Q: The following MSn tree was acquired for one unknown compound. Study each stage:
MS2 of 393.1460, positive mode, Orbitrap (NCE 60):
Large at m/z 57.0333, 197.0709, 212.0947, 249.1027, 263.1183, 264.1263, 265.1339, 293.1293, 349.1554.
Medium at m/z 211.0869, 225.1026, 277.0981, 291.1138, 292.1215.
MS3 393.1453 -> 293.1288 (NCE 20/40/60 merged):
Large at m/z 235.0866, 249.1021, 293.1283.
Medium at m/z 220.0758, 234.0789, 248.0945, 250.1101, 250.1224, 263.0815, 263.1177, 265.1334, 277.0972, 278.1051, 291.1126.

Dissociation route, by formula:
C22H21N2O5+ -(C4H4O3)-> C18H17N2O2+
1. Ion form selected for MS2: [M+H]+
2. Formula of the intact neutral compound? C22H20N2O5
3. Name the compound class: Alkaloids and derivatives / Camptothecins
4. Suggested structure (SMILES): CCc1c2c(nc3ccc(O)cc13)-c1cc3c(c(=O)n1C2)COC(=O)C3(O)CC
5. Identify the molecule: 7-Ethyl-10-hydroxycamptothecin
